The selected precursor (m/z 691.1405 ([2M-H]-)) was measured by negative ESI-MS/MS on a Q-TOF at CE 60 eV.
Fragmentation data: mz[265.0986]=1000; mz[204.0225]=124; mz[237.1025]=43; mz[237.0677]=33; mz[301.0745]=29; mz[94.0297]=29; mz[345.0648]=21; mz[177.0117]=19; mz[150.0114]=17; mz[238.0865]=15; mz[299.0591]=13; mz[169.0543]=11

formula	C17H15ClN2O4
fragments	265.0986 C16H13N2O2-; 237.1025 C15H13N2O-; 204.0225 C11H7ClNO-
name	1-[3-chloro-4-(pyridin-4-yloxy)benzoyl]pyrrolidine-2-carboxylic acid
smiles	O=C(O)C1CCCN1C(=O)c1ccc(Oc2ccncc2)c(Cl)c1
